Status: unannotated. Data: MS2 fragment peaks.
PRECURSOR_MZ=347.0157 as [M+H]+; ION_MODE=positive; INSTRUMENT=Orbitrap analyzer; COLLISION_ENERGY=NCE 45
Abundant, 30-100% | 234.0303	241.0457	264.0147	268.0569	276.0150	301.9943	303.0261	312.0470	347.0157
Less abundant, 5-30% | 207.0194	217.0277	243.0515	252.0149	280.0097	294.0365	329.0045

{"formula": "C12H6ClF3N4O3", "smiles": "O=C(O)c1cnn(-c2nc3cc(OC(F)(F)F)c(Cl)cc3[nH]2)c1"}
